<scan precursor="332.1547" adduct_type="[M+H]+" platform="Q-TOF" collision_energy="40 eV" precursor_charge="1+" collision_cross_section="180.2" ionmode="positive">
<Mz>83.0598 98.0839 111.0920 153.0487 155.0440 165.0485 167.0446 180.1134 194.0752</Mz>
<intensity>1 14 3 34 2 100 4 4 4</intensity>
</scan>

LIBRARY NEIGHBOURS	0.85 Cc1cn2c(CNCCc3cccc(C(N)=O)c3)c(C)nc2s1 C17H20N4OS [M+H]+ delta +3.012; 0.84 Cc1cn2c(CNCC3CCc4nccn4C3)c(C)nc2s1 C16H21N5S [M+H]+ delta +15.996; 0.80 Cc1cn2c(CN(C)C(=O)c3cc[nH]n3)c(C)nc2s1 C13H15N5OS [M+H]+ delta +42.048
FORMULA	C16H21N5OS
SMILES	N1(Cc2ccon2)CCN(Cc2c(C)nc3sc(C)cn23)CC1
NAME	1-({2,6-dimethylimidazo[2,1-b][1,3]thiazol-5-yl}methyl)-4-[(1,2-oxazol-3-yl)methyl]piperazine
